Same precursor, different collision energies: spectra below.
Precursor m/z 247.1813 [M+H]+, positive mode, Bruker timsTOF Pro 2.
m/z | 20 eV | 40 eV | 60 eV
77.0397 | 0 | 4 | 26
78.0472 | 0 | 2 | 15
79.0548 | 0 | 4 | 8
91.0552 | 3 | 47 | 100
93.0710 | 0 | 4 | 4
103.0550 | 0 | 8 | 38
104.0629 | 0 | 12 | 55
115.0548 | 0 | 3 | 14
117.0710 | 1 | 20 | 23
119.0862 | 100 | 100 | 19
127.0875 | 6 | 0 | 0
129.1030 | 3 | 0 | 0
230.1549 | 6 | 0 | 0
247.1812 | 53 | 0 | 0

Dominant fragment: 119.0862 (C9H11+) at low energy, 91.0552 (C7H7+) at high energy.
Question: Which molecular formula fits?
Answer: C15H22N2O
Question: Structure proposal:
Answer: CCc1ccc(CN2CC(C)C(C(N)=O)C2)cc1
